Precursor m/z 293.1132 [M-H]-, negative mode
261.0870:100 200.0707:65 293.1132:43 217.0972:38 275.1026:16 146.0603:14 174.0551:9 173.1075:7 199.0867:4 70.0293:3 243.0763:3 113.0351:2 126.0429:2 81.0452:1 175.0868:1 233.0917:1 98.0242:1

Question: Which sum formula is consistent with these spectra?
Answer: C14H18N2O5
Question: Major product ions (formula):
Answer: 275.1026 C14H15N2O4-, 261.0870 C13H13N2O4-, 217.0972 C12H13N2O2-, 200.0707 C12H10NO2-, 146.0603 C9H8NO-
Question: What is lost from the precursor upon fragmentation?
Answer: H2O (water) to 275.1026; CH4O (methanol) to 261.0870
Question: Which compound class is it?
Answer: Amino acids, peptides, and analogues
Question: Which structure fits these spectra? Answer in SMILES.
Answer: COC(=O)C(Cc1ccccc1)NC(=O)C(N)CC(=O)O
Question: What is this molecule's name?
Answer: aspartame
Question: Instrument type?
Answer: Orbitrap ID-X
Question: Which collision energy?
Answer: 15% (normalized)
